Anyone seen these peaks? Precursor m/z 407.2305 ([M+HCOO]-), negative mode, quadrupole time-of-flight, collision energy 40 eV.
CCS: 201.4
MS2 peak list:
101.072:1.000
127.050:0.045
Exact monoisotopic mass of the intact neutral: 362.2318. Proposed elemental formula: C19H30N4O3. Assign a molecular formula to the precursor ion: C20H31N4O5-. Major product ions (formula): 127.050 C5H7N2O2-; 101.072 C4H9N2O-. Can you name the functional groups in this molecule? amide, tertiary amine, urea, benzene ring, morpholine. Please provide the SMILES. CCNC(=O)CNC(=O)NC(CC)C1CN(Cc2ccccc2)CCO1. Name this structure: 2-({[1-(4-benzylmorpholin-2-yl)propyl]carbamoyl}amino)-N-ethylacetamide.
